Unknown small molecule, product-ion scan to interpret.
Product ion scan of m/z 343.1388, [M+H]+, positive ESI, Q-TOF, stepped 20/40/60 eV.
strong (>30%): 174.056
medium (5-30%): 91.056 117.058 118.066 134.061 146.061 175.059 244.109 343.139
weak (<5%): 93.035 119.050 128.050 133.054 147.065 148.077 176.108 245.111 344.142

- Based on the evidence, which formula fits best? C15H17F3N4O2
- Report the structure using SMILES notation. Cc1c(C(=O)NCC(F)(F)F)nnn1-c1ccc(OC(C)C)cc1
- Name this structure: 5-methyl-1-[4-(propan-2-yloxy)phenyl]-N-(2,2,2-trifluoroethyl)-1H-1,2,3-triazole-4-carboxamide
